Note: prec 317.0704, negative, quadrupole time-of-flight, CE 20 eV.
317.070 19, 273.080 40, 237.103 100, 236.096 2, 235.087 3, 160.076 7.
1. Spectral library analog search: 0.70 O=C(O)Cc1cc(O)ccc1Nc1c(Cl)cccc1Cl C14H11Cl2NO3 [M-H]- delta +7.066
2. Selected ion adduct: [M-H]-
3. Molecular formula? C16H15ClN2O3
4. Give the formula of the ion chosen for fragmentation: C16H14ClN2O3-
5. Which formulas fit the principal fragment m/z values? 273.080 C15H14ClN2O-, 237.103 C15H13N2O-, 235.087 C15H11N2O-, 160.076 C10H10NO-
6. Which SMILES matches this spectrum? CC(C)(C(=O)O)c1ccc(NC(=O)c2ccncc2Cl)cc1
7. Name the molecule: 2-[4-(3-chloropyridine-4-amido)phenyl]-2-methylpropanoic acid
